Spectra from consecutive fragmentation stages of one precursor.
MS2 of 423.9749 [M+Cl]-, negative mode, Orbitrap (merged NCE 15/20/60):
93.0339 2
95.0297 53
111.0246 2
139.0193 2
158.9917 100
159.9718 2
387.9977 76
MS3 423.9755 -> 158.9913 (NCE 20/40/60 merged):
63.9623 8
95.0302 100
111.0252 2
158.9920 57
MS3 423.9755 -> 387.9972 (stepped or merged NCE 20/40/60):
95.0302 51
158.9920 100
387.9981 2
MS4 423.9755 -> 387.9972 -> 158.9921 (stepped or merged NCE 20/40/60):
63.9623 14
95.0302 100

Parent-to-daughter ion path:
C16H14Cl3FNO3S- -(ClH)-> C16H13Cl2FNO3S- -(C10H9Cl2NO)-> C6H4FO2S-
{"formula": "C16H14Cl2FNO3S", "smiles": "O=C(CCCS(=O)(=O)c1ccc(F)cc1)Nc1cccc(Cl)c1Cl"}
